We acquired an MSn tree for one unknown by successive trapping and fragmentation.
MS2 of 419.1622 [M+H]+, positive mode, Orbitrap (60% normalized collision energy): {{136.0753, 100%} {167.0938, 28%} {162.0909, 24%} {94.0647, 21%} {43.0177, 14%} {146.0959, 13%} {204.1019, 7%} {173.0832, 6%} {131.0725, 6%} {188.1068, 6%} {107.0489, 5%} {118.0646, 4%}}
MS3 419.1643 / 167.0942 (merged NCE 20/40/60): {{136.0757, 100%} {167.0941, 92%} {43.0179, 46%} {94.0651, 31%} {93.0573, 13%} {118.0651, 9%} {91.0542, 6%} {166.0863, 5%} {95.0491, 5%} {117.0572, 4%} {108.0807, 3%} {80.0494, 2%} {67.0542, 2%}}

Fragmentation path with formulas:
C21H27N2O5S+, minus C12H14NO3S gives C9H13NO2+
Q: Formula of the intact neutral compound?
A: C21H26N2O5S
Q: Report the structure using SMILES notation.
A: CC(=O)N1CCc2ccc(S(=O)(=O)N3CCOCC3c3ccc(C)o3)cc2CC1
